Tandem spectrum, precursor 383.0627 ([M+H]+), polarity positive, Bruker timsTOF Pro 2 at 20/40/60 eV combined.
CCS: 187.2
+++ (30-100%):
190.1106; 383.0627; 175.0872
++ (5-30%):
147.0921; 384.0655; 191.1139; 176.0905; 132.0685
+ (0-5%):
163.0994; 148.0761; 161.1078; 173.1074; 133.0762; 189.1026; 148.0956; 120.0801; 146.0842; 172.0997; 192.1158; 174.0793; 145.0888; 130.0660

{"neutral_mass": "382.0554", "precursor_ion": "C17H17ClFN2O3S+", "fragments": "190.1106 C11H14N2O+, 175.0872 C10H11N2O+, 147.0921 C9H11N2+", "formula": "C17H16ClFN2O3S", "rdbe": "10", "groups": "lactam; aniline nitrogen; sulfonamide; benzene ring; aryl fluoride; aryl chloride", "smiles": "CC1CC(=O)N(C)c2ccc(NS(=O)(=O)c3cc(F)ccc3Cl)cc21"}
